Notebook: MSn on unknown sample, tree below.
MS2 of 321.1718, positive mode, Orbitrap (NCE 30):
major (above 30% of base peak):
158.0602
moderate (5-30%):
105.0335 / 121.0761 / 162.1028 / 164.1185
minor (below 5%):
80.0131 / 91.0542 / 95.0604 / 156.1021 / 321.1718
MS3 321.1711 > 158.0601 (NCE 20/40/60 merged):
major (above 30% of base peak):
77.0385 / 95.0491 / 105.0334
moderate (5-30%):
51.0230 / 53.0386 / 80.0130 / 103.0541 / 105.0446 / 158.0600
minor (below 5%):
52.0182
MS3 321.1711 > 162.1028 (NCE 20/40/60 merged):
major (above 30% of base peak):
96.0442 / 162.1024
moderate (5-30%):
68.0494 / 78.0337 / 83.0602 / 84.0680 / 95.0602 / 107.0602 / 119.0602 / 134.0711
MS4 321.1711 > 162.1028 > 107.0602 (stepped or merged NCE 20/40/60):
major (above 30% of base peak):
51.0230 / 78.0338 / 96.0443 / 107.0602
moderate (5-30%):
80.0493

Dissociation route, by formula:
C19H21N4O+ -(C9H13N3)-> C10H8NO+
C19H21N4O+ -(C10H9NO)-> C9H12N3+ -(C3H5N)-> C6H7N2+
Q: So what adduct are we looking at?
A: [M+H]+
Q: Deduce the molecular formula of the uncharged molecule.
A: C19H20N4O
Q: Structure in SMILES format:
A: c1ccc(-c2oncc2CN2CCN(c3ccccn3)CC2)cc1
Q: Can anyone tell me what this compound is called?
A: 1-[(5-PHENYL-1,2-OXAZOL-4-YL)METHYL]-4-(PYRIDIN-2-YL)PIPERAZINE
